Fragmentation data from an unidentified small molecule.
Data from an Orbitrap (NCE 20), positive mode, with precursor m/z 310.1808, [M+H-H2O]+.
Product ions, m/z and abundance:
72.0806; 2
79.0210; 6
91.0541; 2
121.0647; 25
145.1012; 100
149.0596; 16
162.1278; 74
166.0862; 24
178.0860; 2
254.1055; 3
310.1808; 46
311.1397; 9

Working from [M+H-H2O]+: M = 310.1808 + 17.0033 = 327.1841 Da.
My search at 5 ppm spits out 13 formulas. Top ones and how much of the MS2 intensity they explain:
C13H25N7OS -0.1 ppm, 68%
C17H26FNO4 -1.5 ppm, 93%
C20H25NO3 +2.0 ppm, 93%
C10H26FN7O2S -3.6 ppm, 70%
C15H26ClN5O +4.6 ppm, 68%
Candidate C20H25NO3 preferred (+2.0 ppm, RDBE 9); candidates such as C17H26FNO4 achieve the same coverage only with more heteroatom kinds.
Interpretation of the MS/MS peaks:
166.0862 C9H12NO2+, loss of C11H12
162.1278 C11H16N+, loss of C9H8O2
149.0596 C9H9O2+, loss of C11H15N
145.1012 C11H13+, loss of C9H11NO2
121.0647 C8H9O+, loss of C12H15NO
The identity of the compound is COc1cccc(CC(=O)NCC(C)(O)CCc2ccccc2)c1, formula C20H25NO3.
